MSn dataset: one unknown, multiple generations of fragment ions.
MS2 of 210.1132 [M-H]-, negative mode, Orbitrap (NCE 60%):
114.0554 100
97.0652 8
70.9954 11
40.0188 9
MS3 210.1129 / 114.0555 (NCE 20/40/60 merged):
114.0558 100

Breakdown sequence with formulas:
C11H16NO3-, minus C6H8O gives C5H8NO2-
{"formula": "C11H17NO3", "smiles": "O=C(O)C1CCCN1C(=O)C1CCCC1"}
